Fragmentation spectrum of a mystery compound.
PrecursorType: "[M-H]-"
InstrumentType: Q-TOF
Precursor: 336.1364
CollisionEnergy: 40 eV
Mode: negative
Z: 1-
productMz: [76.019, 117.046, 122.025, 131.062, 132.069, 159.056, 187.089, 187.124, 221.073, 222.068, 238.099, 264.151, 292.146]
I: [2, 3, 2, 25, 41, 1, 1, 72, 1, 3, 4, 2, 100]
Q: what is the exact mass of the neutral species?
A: 337.1426
Q: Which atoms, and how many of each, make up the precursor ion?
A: C19H18N3O3-
Q: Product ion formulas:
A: 292.146 C18H18N3O-, 238.099 C14H12N3O-, 222.068 C13H8N3O-, 187.124 C12H15N2-, 132.069 C8H8N2-, 131.062 C8H7N2-
Q: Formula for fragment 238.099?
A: C14H12N3O-
Q: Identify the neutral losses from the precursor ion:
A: CO2 (carbon dioxide) to 292.146
Q: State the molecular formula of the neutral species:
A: C19H19N3O3
Q: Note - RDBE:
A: 12
Q: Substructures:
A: carboxylic acid; amide; aniline nitrogen; benzene ring; pyridine
Q: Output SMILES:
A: O=C(O)c1ccc(C(=O)N2CCN(CC3CC3)c3ccccc32)nc1
